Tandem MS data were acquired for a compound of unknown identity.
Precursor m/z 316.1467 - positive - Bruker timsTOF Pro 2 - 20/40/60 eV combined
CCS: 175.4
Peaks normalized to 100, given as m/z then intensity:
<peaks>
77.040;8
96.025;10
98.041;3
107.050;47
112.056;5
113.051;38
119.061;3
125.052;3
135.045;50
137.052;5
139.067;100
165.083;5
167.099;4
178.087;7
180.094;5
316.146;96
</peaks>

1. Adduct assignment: [M+H]+
2. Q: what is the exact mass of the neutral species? 315.1383
3. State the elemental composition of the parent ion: C17H19FN3O2+
4. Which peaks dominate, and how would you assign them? 139.067 C7H8FN2+; 135.045 C8H7O2+; 107.050 C7H7O+
5. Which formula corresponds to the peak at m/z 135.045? C8H7O2+
6. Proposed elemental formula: C17H18FN3O2
7. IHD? 10
8. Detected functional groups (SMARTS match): carboxylic acid; tertiary amine; aniline nitrogen; benzene ring; pyridine; piperazine; aryl fluoride
9. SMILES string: O=C(O)c1ccc(CN2CCN(c3ncccc3F)CC2)cc1
10. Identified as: 4-{[4-(3-fluoropyridin-2-yl)piperazin-1-yl]methyl}benzoic acid
